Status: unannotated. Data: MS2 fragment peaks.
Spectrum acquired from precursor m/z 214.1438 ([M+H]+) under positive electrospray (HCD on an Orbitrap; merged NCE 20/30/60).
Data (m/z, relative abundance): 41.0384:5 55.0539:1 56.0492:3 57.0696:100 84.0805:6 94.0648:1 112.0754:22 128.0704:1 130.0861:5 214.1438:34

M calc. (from [M+H]+): 214.1438 - 1.0073 = 213.1365 Da
We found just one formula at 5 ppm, C11H19NO3, with +0.1 ppm error and RDBE 3.
Annotated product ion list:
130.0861 C6H12NO2+, loss of C5H8O
112.0754 C6H10NO+, loss of C5H10O2
84.0805 C5H10N+, loss of C6H10O3; tetrahydropyridinium (piperidine type)
57.0696 C4H9+, loss of C7H11NO3; butyl cation
41.0384 C3H5+, loss of C8H15NO3
Substructures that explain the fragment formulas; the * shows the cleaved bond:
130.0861 *N1CCC(C(=O)O)CC1
84.0805 *C1CCN(*)CC1
57.0696 *C(C)(C)C
Verdict: 1-(2,2-dimethylpropanoyl)piperidine-4-carboxylic acid, formula C11H19NO3, SMILES CC(C)(C)C(=O)N1CCC(C(=O)O)CC1.
